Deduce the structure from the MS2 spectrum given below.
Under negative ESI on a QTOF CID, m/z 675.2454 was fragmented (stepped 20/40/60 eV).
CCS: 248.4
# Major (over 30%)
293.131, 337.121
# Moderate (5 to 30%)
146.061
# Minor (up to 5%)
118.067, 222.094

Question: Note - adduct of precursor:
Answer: [2M-H]-
Question: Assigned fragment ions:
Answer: 337.121 C19H17N2O4-; 293.131 C18H17N2O2-; 146.061 C9H8NO-; 118.067 C8H8N-
Question: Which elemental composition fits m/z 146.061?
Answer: C9H8NO-
Question: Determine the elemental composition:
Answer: C19H18N2O4
Question: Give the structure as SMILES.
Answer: CC(=O)NCc1ccc(C(=O)N2CCc3cc(C(=O)O)ccc32)cc1
